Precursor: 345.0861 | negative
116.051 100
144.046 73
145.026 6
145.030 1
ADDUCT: [M-H]-
FORMULA: C18H13F3N2O2
FRAGMENTS: 145.026 C7H4F3-; 144.046 C9H6NO-; 116.051 C8H6N-
GROUPS: amide; benzene ring; pyridine; trifluoromethyl
SMILES: O=C(NCc1cccc(C(F)(F)F)c1)c1cc(=O)[nH]c2ccccc12
INSTRUMENT: Bruker timsTOF Pro 2
COLLISION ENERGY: 60 eV
CCS: 179.6
